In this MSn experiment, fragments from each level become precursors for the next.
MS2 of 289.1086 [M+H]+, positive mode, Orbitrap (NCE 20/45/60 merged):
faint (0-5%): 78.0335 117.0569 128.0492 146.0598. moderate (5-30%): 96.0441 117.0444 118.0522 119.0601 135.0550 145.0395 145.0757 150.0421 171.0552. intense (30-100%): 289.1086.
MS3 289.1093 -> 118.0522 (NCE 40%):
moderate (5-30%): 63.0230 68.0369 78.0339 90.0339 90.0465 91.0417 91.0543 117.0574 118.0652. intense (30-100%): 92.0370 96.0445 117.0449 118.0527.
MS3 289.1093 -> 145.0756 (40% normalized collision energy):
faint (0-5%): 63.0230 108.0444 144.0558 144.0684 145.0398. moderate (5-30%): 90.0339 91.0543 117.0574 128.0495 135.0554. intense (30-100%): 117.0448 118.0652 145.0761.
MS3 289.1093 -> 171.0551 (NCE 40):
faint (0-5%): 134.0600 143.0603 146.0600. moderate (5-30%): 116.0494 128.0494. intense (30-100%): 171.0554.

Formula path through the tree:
C17H13N4O+ -(C10H7N2O)-> C7H6N2+
C17H13N4O+ -(C8H4N2O)-> C9H9N2+
C17H13N4O+ -(C7H6N2)-> C10H7N2O+
formula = C17H12N4O
smiles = O=C(Nc1cnc2ccccc2c1)c1ccc2nccn2c1
name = N-(quinolin-3-yl)imidazo[1,2-a]pyridine-6-carboxamide
